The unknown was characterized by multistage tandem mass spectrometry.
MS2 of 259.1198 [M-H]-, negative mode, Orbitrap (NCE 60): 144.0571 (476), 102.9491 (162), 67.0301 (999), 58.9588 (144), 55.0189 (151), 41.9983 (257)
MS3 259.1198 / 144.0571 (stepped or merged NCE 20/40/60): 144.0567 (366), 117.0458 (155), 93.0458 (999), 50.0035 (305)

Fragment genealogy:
C13H15N4O2-, minus C5H9NO2 gives C8H6N3-
What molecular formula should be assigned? C13H16N4O2
Structure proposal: COC(C)C(=O)NCc1ccnc(-n2ccnc2)c1
